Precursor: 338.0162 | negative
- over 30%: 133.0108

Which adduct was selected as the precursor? [M-H]-. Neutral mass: 339.0233. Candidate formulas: C17H10ClN3OS (+0.5 ppm), C13H13Cl2F2NO3 (-1.7 ppm), C9H8F3N5O4S (-4.2 ppm); 52 CHNOPSFCl formulas within 5 ppm. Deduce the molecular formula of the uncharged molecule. C17H10ClN3OS. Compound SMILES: N#Cc1ccc(NC(=O)c2sc(Cl)nc2-c2ccccc2)cc1. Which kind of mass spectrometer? Orbitrap ID-X. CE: 60% (normalized).
